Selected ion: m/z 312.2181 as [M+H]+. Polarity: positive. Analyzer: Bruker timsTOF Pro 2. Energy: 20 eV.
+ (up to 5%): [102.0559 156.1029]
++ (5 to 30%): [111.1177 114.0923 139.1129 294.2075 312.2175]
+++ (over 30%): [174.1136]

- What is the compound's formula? C17H29NO4
- Which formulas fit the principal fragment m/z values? 174.1136 C8H16NO3+, 139.1129 C9H15O+, 111.1177 C8H15+
- Neutral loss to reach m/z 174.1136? C9H14O
- Structure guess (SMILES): O=C(O)CCN(C(=O)CC1CCCCCC1)C1CCOCC1
